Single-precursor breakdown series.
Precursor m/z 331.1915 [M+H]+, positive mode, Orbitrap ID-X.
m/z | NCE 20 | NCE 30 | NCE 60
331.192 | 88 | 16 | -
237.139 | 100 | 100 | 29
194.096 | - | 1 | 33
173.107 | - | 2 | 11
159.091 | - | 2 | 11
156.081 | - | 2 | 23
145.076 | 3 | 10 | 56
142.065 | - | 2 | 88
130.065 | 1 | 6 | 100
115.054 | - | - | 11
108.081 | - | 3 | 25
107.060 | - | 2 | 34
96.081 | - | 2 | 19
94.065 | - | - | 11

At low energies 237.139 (C16H17N2+) dominates the spectrum; 130.065 (C9H8N+) does so at high energies.
{"formula": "C21H22N4", "smiles": "c1ccc(N2CC3CCN(Cc4ccnc5ccccc45)C3C2)nc1"}
